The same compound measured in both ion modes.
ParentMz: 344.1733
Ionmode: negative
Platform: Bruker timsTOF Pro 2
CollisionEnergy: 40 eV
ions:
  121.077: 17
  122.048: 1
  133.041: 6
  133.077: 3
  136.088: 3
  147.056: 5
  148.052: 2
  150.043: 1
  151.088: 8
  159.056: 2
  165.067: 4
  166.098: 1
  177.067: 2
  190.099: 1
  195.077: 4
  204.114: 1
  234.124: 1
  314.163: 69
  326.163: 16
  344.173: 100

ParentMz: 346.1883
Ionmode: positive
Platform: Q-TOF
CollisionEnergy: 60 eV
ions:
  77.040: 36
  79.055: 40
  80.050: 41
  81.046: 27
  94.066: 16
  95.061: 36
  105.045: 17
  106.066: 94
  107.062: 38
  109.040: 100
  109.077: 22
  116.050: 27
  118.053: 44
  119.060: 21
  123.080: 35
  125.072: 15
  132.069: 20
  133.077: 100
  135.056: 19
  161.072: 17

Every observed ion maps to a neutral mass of 345.1806 from 344.1733 as [M-H]-; 345.1810 from 346.1883 as [M+H]+.
- Formula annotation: C17H23N5O3
- MS2 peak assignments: from the [M-H]- precursor, 326.163 C17H20N5O2-; 314.163 C16H20N5O2-; 151.088 C8H11N2O-; 133.041 C7H5N2O-; 121.077 C7H9N2-
- Structural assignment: C1(c2n[nH]cc2C(=O)N2CCOC(c3cnn(C)c3)C2)CCOCC1
